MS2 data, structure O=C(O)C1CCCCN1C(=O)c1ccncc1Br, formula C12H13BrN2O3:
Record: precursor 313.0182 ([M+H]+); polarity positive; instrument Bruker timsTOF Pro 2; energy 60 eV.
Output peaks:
173.1087[169], 170.9676[100], 157.9599[999], 156.9542[65], 156.9503[95], 147.0545[104], 133.0781[183], 133.0734[116], 131.0593[66], 84.0820[186], 79.0425[454], 78.0349[375]
